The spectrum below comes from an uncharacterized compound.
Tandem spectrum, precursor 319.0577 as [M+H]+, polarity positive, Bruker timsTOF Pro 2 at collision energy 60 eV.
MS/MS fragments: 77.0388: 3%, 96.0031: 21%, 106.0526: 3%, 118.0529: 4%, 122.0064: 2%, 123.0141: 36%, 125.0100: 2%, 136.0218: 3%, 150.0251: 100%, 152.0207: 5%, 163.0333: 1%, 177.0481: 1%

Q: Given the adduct [M+H]+, what is the neutral mass? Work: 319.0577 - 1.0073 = 318.0504 Da.
Mass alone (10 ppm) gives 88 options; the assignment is C15H14N2O2S2, error +2.4 ppm, RDBE 10.
Going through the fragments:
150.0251 C7H6N2S+, loss of C8H9O2S
123.0141 C6H5NS+, loss of C9H10NO2S
96.0031 C5H4S+, loss of C10H11N2O2S
77.0388 C6H5+, loss of C9H10N2O2S2; phenyl
Record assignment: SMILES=CCN(c1nc2ccccc2s1)S(=O)(=O)c1ccccc1; formula=C15H14N2O2S2
